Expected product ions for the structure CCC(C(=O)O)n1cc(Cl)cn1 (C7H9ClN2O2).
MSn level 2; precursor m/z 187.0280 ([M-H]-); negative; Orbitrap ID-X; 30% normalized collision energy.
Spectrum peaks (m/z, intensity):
Ion m/z: 80.0498, 100.9906, 107.0609, 116.0267, 143.0375, 187.0270
Relative intensity: 5, 100, 11, 12, 64, 42
assignment: -, C3H2ClN2-, C6H7N2-, -, C6H8ClN2-, C7H8ClN2O2-
